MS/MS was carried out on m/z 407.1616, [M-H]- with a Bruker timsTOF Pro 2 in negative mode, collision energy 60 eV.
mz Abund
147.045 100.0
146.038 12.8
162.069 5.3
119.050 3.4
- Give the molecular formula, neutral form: C23H24N2O5
- Candidate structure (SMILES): COc1cc2c(cc1OC)C(CC(=O)O)N(C(=O)c1cn(C)c3ccccc13)CC2
